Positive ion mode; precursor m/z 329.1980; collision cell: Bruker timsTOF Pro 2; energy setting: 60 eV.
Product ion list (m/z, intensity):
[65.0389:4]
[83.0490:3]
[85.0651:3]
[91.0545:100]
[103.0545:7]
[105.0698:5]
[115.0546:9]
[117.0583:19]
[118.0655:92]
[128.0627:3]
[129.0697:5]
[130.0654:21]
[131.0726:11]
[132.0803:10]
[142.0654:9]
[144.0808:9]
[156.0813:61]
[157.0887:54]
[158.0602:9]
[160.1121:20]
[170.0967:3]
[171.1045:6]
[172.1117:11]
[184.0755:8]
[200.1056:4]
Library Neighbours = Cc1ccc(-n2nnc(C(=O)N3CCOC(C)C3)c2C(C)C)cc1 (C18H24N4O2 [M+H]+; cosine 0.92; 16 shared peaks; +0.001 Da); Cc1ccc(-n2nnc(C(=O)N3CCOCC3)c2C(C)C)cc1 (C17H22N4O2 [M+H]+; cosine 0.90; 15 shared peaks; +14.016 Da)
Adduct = [M+H]+
Candidate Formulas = C10H26ClFN8O (+1.6 ppm), C18H24N4O2 (+2.4 ppm), C17H29ClN2O2 (-3.1 ppm); 30 CHNOPSFCl formulas within 10 ppm
Formula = C18H24N4O2
Name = 1-(4-methylphenyl)-N-[(oxolan-2-yl)methyl]-5-(propan-2-yl)-1H-1,2,3-triazole-4-carboxamide
Smiles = Cc1ccc(-n2nnc(C(=O)NCC3CCCO3)c2C(C)C)cc1
